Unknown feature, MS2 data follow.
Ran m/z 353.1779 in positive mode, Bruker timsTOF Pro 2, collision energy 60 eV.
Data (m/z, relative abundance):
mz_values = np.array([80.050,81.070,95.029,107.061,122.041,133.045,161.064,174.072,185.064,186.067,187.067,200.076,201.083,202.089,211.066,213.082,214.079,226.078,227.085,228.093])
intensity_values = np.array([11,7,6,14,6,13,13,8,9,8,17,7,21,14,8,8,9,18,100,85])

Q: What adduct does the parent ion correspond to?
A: [M+H]+
Q: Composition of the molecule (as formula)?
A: C20H21FN4O
Q: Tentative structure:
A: O=C(NC1CC=CCC1)N1CCc2nnc(-c3ccc(F)cc3)cc2C1
